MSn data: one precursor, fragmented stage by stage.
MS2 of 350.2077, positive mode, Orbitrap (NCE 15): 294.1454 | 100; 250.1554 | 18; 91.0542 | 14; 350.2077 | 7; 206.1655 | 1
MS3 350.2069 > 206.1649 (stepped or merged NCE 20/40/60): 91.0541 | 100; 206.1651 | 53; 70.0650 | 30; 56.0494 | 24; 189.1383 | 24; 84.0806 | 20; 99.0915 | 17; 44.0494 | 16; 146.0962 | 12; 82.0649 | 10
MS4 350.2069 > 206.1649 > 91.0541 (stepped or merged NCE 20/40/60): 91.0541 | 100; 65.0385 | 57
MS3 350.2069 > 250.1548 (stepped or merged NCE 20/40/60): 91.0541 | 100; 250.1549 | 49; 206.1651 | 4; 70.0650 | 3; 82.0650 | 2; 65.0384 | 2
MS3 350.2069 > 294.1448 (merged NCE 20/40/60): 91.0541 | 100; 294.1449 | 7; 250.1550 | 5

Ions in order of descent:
C18H28N3O4+ -(C6H8O4)-> C12H20N3+ -(C5H13N3)-> C7H7+
C18H28N3O4+ -(C5H8O2)-> C13H20N3O2+
C18H28N3O4+ -(C4H8)-> C14H20N3O4+
{"adduct": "[M+H]+", "formula": "C18H27N3O4", "smiles": "CC(C)(C)OC(=O)N1CCC(NC(=O)OCc2ccccc2)C(N)C1"}
